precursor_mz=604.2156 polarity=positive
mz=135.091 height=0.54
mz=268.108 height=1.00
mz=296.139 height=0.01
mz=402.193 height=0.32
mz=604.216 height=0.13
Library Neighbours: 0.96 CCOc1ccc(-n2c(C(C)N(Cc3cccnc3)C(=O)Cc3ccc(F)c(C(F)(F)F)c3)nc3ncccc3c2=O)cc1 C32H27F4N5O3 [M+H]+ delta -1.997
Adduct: [M+H]+
Candidate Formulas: C30H39ClN3O4PS (-0.7 ppm), C32H28F3N5O4 (-1.7 ppm), C33H24F3N9 (-3.9 ppm), C28H30N9O5P (-4.0 ppm), C24H41ClF2N3O6PS (-4.5 ppm); 328 CHNOPSFCl formulas within 5 ppm
Formula: C32H28F3N5O4
Smiles: CCOc1ccc(-n2c(C(C)N(Cc3cccnc3)C(=O)Cc3ccc(OC(F)(F)F)cc3)nc3ncccc3c2=O)cc1
Instrument: Orbitrap ID-X
Collision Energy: NCE 20
